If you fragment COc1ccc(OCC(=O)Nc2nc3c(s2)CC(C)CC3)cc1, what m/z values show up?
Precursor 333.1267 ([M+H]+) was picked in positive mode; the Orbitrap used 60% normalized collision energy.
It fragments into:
126.0248 100
168.0719 88
169.0797 44
181.0797 41
195.0590 23
127.0325 10
167.0767 10
154.0687 9
139.0327 8
93.0700 7
109.0649 6
137.0600 6
95.0492 4
125.0295 3
113.0169 3
125.0599 2
